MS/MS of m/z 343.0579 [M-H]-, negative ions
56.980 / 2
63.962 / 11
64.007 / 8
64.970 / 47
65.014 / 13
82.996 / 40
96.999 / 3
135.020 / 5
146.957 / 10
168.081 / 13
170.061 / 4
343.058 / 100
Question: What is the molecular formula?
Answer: C17H16N2O2S2
Question: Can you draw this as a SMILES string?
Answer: Cc1cccc(-c2ncccc2CNS(=O)(=O)c2cccs2)c1
Question: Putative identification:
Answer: N-{[2-(3-METHYLPHENYL)PYRIDIN-3-YL]METHYL}THIOPHENE-2-SULFONAMIDE
Question: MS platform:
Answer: Orbitrap ID-X, MSn scans merged into one pseudo-MS2
Question: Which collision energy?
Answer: NCE 20/40/45/60 merged
